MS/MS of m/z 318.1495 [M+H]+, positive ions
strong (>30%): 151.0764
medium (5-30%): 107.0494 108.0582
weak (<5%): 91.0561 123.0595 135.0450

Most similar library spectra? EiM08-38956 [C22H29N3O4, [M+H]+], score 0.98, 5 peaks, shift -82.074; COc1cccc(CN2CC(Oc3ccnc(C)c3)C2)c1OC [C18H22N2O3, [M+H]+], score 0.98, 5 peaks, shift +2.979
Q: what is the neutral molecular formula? C18H20FNO3
Annotate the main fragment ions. 107.0494 C7H7O+
Proposed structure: COc1ccc(CNC(=O)CCc2ccccc2F)cc1OC
Instrument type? Bruker timsTOF Pro 2
Which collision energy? 40 eV
CCS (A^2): 173.7
